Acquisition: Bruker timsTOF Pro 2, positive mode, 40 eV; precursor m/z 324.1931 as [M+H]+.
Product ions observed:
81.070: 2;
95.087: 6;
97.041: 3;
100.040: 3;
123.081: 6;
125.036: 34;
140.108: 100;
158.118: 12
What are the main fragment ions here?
158.118 C8H16NO2+; 140.108 C8H14NO+; 125.036 C5H5N2O2+; 123.081 C8H11O+; 100.040 C4H6NO2+; 95.087 C7H11+
From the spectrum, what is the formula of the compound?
C16H25N3O4
What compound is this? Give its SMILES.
CC(C)c1noc(CCC(=O)N2CCCCC2CCC(=O)O)n1
